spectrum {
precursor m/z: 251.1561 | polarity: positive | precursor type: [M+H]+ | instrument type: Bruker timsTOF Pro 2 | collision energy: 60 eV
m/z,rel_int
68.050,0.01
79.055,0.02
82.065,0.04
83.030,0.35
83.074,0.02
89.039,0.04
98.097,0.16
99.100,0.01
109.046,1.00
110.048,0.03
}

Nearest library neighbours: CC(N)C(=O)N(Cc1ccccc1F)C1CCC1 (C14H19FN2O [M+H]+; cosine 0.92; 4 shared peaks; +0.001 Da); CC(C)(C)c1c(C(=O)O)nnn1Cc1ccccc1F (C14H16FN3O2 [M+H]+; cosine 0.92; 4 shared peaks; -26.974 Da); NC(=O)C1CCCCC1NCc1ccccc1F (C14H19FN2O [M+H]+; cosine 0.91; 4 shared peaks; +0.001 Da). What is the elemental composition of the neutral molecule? C14H19FN2O. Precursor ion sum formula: C14H20FN2O+. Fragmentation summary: 109.046 C7H6F+; 98.097 C6H12N+; 89.039 C7H5+. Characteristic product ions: 109.046 = fluorobenzyl. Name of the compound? 2-(2-fluorophenyl)-N-(4-methylpiperidin-3-yl)acetamide. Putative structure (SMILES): c1cccc(CC(=O)NC2CNCCC2C)c1F.
